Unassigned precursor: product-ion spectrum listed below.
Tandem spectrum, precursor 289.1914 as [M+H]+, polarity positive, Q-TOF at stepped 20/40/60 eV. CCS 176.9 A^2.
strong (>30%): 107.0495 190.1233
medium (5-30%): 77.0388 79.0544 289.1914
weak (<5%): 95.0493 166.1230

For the [M+H]+ case the neutral comes to 289.1914 - 1.0073 = 288.1841 Da.
At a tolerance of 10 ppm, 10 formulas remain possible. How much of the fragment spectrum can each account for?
C10H24N8S -1.2 ppm, 59%
C17H24N2O2 +1.2 ppm, 100%
C12H25ClN6 +4.2 ppm, 91%
C10H21FN8O +6.6 ppm, 100%
C15H23F3N2 +9.7 ppm, 12%
Coverage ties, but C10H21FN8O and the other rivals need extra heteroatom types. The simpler C17H24N2O2 is right (+1.2 ppm; RDBE 7).
Here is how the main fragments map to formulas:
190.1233 C12H16NO+, loss of C5H9NO
107.0495 C7H7O+, loss of C10H18N2O
79.0544 C6H7+, loss of C11H18N2O2
77.0388 C6H5+, loss of C11H20N2O2; phenyl
Observed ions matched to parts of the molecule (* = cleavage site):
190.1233 *C1(NCc2cccc(O)c2)CCCC1
107.0495 *Cc1cccc(O)c1
79.0544 *c1cccc(*)c1
77.0388 *c1cccc(*)c1
Confirmed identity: N-(cyclopropylmethyl)-1-{[(3-hydroxyphenyl)methyl]amino}cyclopentane-1-carboxamide, C17H24N2O2, N(CC1CC1)C(=O)C1(NCc2cccc(O)c2)CCCC1
